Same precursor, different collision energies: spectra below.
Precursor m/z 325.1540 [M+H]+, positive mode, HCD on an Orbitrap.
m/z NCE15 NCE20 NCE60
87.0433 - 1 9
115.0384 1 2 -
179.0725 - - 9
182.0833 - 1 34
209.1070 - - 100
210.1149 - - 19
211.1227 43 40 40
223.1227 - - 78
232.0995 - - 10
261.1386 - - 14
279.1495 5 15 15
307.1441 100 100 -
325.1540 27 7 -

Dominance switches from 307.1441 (C19H19N2O2+) to 209.1070 (C14H13N2+) across the collision energy range.
Q: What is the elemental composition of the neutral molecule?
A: C19H20N2O3
Q: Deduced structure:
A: C(=O)(CCCC(=O)O)Nc1ccc2c(c1)c1ccccc1n2CC
